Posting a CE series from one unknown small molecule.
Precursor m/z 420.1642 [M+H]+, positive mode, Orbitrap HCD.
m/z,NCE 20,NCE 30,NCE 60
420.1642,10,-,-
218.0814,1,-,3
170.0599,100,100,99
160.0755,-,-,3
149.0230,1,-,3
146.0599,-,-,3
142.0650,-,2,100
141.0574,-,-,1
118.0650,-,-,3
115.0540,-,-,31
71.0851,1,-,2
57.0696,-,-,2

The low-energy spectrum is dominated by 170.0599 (C11H8NO+), the high-energy spectrum by 142.0650 (C10H8N+).
FORMULA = C20H20F3N5O2
SMILES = Cn1c(C(F)(F)F)nn(C2CCN(C(=O)c3ccc(-n4cccc4)cc3)CC2)c1=O
